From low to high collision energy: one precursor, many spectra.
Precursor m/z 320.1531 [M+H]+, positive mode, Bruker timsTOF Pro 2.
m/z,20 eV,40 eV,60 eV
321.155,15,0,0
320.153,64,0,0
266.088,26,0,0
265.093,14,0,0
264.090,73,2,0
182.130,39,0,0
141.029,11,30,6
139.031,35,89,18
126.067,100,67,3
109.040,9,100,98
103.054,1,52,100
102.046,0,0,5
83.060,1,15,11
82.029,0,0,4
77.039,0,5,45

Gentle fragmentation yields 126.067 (C5H8N3O+) as the main ion, while stronger fragmentation makes 103.054 (C8H7+) the main ion.
{"fragments": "264.090 C13H15ClN3O+; 182.130 C9H16N3O+; 139.031 C8H8Cl+; 126.067 C5H8N3O+; 109.040 C5H5N2O+; 103.054 C8H7+; 83.060 C4H7N2+; 77.039 C6H5+", "formula": "C17H22ClN3O", "smiles": "Cc1c(C(=O)NC(C)c2cccc(Cl)c2)cnn1C(C)(C)C"}
